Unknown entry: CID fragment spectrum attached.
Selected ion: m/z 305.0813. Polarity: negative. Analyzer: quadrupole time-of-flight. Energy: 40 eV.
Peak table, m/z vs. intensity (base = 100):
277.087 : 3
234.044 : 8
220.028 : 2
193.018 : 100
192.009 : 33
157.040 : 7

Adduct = [M-H]-
Formula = C14H15ClN4O2
Smiles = c1(Cl)ccc2nc(CN3CC(=O)NC(C)C3)[nH]c(=O)c2c1
Name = 6-chloro-2-[(3-methyl-5-oxopiperazin-1-yl)methyl]-3,4-dihydroquinazolin-4-one
